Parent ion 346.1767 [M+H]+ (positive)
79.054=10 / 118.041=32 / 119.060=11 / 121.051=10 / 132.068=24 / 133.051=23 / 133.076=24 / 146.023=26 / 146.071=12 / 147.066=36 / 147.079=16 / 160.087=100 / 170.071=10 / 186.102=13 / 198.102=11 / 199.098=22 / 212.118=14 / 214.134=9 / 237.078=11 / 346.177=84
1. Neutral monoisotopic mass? 345.1702
2. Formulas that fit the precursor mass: C18H29ClFNS (+0.3 ppm), C13H26F3N3O2S (-1.0 ppm), C19H19N7 (-2.2 ppm), C16H25F2N3OS (+2.3 ppm), C13H24ClN7O2 (+4.1 ppm); 24 CHNOPSFCl formulas within 5 ppm
3. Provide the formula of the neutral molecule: C19H19N7
4. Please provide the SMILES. Cn1c(N2CC3CN(c4nccc(C#N)n4)CC3C2)nc2ccccc21
5. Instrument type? Orbitrap ID-X
6. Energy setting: 60% (normalized)
